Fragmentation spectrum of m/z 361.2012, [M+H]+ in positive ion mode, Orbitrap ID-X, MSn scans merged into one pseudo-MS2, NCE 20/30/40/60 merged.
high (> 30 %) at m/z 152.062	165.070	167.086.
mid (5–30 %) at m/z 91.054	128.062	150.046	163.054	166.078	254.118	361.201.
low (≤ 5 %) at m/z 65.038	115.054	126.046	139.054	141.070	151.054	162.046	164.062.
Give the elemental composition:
C22H24N4O
Assigned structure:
O=C(NCCc1cnc[nH]1)C1CN(C(c2ccccc2)c2ccccc2)C1
